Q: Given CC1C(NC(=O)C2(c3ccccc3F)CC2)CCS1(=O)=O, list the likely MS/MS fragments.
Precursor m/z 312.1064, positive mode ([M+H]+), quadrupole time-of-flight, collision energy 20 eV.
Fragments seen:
{135.061, 100}(C9H8F+) {163.056, 59}(C10H8FO+)
{312.107, 17}(C15H19FNO3S+)
Ion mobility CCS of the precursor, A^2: 167.2
